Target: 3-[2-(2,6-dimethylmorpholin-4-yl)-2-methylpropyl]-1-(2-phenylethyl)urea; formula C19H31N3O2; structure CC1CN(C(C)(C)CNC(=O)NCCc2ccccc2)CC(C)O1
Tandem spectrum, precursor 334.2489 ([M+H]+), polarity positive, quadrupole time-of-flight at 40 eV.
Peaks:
72.0811 100 <C4H10N+>, 98.0971 16 <C6H12N+>, 105.0707 27 <C8H9+>, 116.1077 25 <C6H14NO+>, 122.0969 3 <C8H12N+>, 148.0772 2 <C9H10NO+>, 170.1548 2 <C10H20NO+>, 213.1604 2 <C11H21N2O2+>, 219.1493 13 <C13H19N2O+>
